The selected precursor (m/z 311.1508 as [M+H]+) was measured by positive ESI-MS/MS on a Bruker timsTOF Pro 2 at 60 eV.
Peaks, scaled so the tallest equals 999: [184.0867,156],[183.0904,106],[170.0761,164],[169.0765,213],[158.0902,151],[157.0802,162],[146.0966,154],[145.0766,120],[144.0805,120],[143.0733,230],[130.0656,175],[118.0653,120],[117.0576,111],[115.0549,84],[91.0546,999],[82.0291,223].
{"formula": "C17H18N4O2", "smiles": "CCc1c(NC(=O)c2cc(C)no2)cnn1-c1cccc(C)c1", "name": "N-[5-ethyl-1-(3-methylphenyl)-1H-pyrazol-4-yl]-3-methyl-1,2-oxazole-5-carboxamide"}
